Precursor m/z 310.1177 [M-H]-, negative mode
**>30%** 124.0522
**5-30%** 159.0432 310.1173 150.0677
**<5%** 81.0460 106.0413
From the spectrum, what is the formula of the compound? C15H16F3N3O. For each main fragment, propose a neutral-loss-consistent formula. 159.0432 C8H6F3-; 150.0677 C7H8N3O-; 124.0522 C5H6N3O-. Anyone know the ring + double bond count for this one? 8. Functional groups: amide, benzene ring, imidazole, trifluoromethyl. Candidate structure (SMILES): CC(Cc1ccccc1C(F)(F)F)NC(=O)Cc1ncc[nH]1. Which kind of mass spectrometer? Bruker timsTOF Pro 2. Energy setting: stepped 20/40/60 eV. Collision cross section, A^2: 164.1.
